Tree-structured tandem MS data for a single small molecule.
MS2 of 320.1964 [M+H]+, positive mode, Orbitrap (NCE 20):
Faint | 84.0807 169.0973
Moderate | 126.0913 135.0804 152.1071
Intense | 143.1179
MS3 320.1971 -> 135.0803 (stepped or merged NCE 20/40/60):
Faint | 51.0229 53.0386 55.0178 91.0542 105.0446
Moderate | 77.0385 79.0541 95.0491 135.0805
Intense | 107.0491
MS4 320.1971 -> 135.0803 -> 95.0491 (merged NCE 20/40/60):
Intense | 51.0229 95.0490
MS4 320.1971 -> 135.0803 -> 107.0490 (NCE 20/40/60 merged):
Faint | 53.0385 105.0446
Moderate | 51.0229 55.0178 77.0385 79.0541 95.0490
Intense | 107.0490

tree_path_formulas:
C17H26N3O3+ -(C8H15N3O2)-> C9H11O+ -(C3H4)-> C6H7O+
C17H26N3O3+ -(C8H15N3O2)-> C9H11O+ -(C2H4)-> C7H7O+
1. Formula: C17H25N3O3
2. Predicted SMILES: CC(=O)N1CCC(NC(=O)NC(C)Cc2ccc(O)cc2)CC1
